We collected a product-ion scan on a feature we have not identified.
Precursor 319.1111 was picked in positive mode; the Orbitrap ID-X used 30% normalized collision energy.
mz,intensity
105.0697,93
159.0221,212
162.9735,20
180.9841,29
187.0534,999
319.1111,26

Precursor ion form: [M+H]+
Neutral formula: C16H18N2O3S
Suggested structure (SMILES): CCOC(=O)c1sc(NC(=O)CCc2ccccc2)nc1C
